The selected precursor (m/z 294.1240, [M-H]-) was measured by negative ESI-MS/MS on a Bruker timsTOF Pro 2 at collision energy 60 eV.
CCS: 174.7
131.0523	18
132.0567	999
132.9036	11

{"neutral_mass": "295.1321", "candidate_formulas": "C9H21N5O4S (-0.5 ppm), C10H14FN9O (+2.5 ppm), C17H17N3O2 (-2.7 ppm), C10H22N3O5P (+5.3 ppm), C12H20F3N3S (-5.9 ppm); 22 CHNOPSFCl formulas within 10 ppm", "formula": "C17H17N3O2", "fragments": "132.0567 C7H6N3-", "smiles": "COc1ccccc1CCC(=O)Nc1nc2ccccc2[nH]1"}
